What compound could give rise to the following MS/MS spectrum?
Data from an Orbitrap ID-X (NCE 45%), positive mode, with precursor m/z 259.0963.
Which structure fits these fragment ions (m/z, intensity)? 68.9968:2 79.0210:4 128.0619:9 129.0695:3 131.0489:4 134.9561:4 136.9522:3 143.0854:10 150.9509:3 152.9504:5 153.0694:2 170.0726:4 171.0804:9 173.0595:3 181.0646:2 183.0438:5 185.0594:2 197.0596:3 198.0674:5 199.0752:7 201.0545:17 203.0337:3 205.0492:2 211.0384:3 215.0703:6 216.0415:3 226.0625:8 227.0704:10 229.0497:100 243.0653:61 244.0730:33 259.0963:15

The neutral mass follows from [M+H]+ as 259.0963 - 1.0073 = 258.0890 Da.
Only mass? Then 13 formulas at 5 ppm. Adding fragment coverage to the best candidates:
C13H16F2OS +0.1 ppm, 82%
C15H14O4 -0.7 ppm, 94%
C6H16FN4O4P -1.1 ppm, 91%
C7H16ClFN4O3 -1.8 ppm, 82%
Candidate C15H14O4 preferred (-0.7 ppm, RDBE 9); candidates such as C6H16FN4O4P achieve the same coverage only with more heteroatom kinds.
Working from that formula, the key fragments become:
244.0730 C14H12O4+, loss of a methyl radical (CH3)
243.0653 C14H11O4+, loss of CH4
229.0497 C13H9O4+, loss of C2H6
227.0704 C14H11O3+, loss of methanol (CH4O)
226.0625 C14H10O3+, loss of CH5O
201.0545 C12H9O3+, loss of C3H6O
199.0752 C13H11O2+, loss of C2H4O2
171.0804 C12H11O+, loss of C3H4O3
128.0619 C10H8+, loss of C5H7O4
Annotation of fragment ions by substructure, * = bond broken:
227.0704 *c1c2c(cc3ccc(=O)oc13)C=CC(C)(C)O2
226.0625 *c1c2c(cc3ccc(=O)oc13)C=CC(C)(C)O2
201.0545 *C=Cc1cc2ccc(=O)oc2c(OC)c1*
Result: Luvangetin | C15H14O4 | COc1c2c(cc3ccc(=O)oc13)C=CC(C)(C)O2
